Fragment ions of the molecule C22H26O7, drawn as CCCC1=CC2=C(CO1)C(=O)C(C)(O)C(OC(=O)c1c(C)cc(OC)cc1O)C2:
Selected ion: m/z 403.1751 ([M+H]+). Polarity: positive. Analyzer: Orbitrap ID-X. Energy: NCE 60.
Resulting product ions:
HIGH [> 30 %] | 165.0550
MID [5–30 %] | 122.0363, 150.0314
LOW [≤ 5 %] | 71.0491, 79.0542, 105.0699, 107.0492, 175.1123
